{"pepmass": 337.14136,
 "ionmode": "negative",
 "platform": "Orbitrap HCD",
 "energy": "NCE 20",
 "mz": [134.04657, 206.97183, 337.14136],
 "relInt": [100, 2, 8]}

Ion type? [M-H]-
Neutral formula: C17H18N6O2
Any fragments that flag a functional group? 134.04657 = deprotonated adenine
Annotation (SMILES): Nc1ncnc2c1ncn2CCC(=O)NC1COc2ccccc2C1
